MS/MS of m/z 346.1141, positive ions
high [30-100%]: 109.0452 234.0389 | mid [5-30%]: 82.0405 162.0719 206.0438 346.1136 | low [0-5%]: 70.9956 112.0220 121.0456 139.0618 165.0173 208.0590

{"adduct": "[M+H]+", "formula": "C16H16FN5OS", "smiles": "Cc1nc(Cc2ccc(F)cc2)sc1C(=O)N(C)Cc1nnc[nH]1", "instrument": "Bruker timsTOF Pro 2", "collision_energy": "stepped 20/40/60 eV"}
